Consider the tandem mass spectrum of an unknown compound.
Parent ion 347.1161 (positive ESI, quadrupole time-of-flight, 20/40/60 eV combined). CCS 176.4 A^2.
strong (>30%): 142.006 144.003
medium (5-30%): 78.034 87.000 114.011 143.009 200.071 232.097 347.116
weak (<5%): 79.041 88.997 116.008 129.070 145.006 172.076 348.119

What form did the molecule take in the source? [M+H]+
Composition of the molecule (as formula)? C18H19ClN2O3
Propose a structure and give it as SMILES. COC(=O)C1CN(C(=O)c2cc(Cl)cn2C)CC1c1ccccc1
